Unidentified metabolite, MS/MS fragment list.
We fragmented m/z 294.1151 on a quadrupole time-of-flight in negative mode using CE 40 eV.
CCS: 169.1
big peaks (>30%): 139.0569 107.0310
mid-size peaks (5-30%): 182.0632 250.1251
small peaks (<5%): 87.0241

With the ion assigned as [M-H]-, the free molecule has mass 294.1151 + 1.0073 = 295.1224.
formula_candidates=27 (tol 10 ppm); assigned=C15H18FNO4; error=+1.3 ppm; rdbe=7
What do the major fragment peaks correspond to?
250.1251 C14H17FNO2-, loss of carbon dioxide (CO2)
182.0632 C9H9FNO2-, loss of C6H8O2
139.0569 C8H8FO-, loss of C7H9NO3
107.0310 C7H4F-, loss of C8H13NO4
Interpreted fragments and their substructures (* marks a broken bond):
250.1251 *C1(C)CCN(C(=O)c2ccc(F)c(COC)c2)C1
182.0632 *N(*)C(=O)c1ccc(F)c(COC)c1
139.0569 *c1ccc(F)c(COC)c1
107.0310 *Cc1cc(*)ccc1F
Answer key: 1-[4-fluoro-3-(methoxymethyl)benzoyl]-3-methylpyrrolidine-3-carboxylic acid (C15H18FNO4); SMILES COCc1cc(C(=O)N2CCC(C)(C(=O)O)C2)ccc1F
